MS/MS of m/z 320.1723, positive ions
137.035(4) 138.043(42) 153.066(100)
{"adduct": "[M+H]+", "candidate_formulas": "C10H24F3N5OS (-1.1 ppm), C15H21N5O3 (+1.8 ppm), C9H23F2N5O5 (-5.3 ppm), C15H24ClF2N3 (+7.3 ppm), C13H20F3N5O (+9.5 ppm); 20 CHNOPSFCl formulas within 10 ppm", "formula": "C15H21N5O3", "fragments": "153.066 C7H9N2O2+; 137.035 C6H5N2O2+", "smiles": "COc1c(C(=O)N2CCCC(c3nc(C)no3)C2)c(C)nn1C", "instrument": "Bruker timsTOF Pro 2", "collision_energy": "40 eV", "ccs": "169.6"}
